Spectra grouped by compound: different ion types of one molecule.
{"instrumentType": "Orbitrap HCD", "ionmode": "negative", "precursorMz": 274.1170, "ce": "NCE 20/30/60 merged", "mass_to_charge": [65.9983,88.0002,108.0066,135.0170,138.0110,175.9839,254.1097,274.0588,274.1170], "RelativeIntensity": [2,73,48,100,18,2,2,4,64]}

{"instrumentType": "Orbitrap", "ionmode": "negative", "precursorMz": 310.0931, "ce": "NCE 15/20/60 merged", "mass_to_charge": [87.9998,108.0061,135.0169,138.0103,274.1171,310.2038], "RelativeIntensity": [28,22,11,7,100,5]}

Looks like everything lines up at 275.1243 from 274.1170 as [M-H]-, 275.1237 from 310.0931 as [M+Cl]- neutral.
Molecular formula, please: C12H16F3N3O. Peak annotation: from the [M-H]- precursor, 138.0110 C5HFN3O-, 135.0170 C4H2F3N2-. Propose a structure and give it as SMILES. CC(C)C1CC(NC(=O)c2[nH]ncc2C(F)(F)F)C1.
